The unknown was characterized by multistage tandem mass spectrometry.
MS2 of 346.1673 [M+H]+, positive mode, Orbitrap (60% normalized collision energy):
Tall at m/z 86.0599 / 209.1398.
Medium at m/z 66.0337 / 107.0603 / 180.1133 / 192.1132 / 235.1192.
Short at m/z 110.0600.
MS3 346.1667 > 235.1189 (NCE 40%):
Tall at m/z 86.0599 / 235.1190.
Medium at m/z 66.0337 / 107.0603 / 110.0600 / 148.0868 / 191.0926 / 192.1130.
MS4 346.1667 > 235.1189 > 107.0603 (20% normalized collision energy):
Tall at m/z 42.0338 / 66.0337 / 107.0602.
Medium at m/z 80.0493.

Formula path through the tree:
C17H21FN5O2+ -(C6H6FN)-> C11H15N4O2+ -(C5H8N2O2)-> C6H7N2+
Formula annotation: C17H20FN5O2. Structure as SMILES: Cc1cc(N2CCOCC2)nc(CNC(=O)Nc2ccccc2F)n1.
